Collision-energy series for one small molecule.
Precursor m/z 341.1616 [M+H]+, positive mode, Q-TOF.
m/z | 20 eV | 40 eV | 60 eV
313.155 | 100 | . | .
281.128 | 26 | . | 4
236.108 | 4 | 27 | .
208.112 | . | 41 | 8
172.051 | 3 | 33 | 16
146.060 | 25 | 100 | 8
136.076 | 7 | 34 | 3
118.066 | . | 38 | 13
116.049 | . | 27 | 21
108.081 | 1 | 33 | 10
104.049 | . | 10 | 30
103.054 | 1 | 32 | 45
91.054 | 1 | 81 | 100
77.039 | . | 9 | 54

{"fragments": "172.051 C9H6N3O+, 146.060 C9H8NO+, 136.076 C8H10NO+, 118.066 C8H8N+, 116.049 C8H6N+, 108.081 C7H10N+, 104.049 C7H6N+, 103.054 C8H7+", "formula": "C18H20N4O3", "smiles": "COC(=O)C1CC12CCN(C(=O)c1nn[nH]c1-c1ccccc1)CC2"}
